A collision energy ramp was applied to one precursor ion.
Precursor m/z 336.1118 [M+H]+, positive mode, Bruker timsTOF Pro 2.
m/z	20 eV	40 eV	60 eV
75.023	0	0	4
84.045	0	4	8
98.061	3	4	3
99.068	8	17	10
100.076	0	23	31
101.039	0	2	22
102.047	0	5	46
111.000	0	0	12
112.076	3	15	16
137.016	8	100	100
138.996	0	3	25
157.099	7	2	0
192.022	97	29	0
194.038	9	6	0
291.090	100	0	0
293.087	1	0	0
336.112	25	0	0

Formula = C16H18ClN3O3
Smiles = CC1OCCN(Cc2ncc(-c3cccc(Cl)c3)o2)C1C(N)=O
